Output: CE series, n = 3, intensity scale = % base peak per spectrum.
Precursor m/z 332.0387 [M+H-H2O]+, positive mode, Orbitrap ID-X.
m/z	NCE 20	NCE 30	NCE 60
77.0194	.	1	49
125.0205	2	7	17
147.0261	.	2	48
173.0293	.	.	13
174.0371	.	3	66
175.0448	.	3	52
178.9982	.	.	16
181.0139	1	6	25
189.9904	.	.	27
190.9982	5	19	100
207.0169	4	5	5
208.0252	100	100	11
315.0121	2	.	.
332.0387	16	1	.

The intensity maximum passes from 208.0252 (C10H10NS2+) at low energy to 190.9982 (C10H7S2+) at high energy.
Fragments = 208.0252 C10H10NS2+; 190.9982 C10H7S2+; 189.9904 C10H6S2+; 181.0139 C9H9S2+; 178.9982 C9H7S2+; 125.0205 C4H4F3O+; 77.0194 C3H3F2+
Formula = C14H14F3NO2S2
Smiles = O=C(CCC(F)(F)F)NCC(O)c1ccc(-c2ccsc2)s1
